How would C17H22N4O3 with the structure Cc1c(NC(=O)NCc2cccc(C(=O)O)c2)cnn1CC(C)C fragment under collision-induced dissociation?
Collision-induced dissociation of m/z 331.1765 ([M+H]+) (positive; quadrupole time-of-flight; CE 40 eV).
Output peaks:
# DOMINANT (>30%)
124.052 [C5H6N3O+], 135.045 [C8H7O2+], 257.104 [C13H13N4O2+]
# INTERMEDIATE (5-30%)
81.045 [C4H5N2+], 98.072 [C4H8N3+], 134.061 [C8H8NO+], 160.041 [C9H6NO2+], 180.114 [C9H14N3O+]
# MINOR (<5%)
96.056 [C4H6N3+], 97.064, 106.066 [C7H8N+], 119.050 [C8H7O+], 152.119 [C8H14N3+], 178.099 [C9H12N3O+], 240.079 [C13H10N3O2+], 275.115 [C13H15N4O3+]
CCS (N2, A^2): 183.1
